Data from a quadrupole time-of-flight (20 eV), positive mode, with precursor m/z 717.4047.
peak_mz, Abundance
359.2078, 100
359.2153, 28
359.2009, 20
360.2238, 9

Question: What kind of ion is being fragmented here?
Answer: [2M+H]+
Question: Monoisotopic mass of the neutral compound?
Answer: 358.2005
Question: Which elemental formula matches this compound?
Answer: C19H26N4O3
Question: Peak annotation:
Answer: 359.2078 C19H27N4O3+
Question: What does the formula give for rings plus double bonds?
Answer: 9
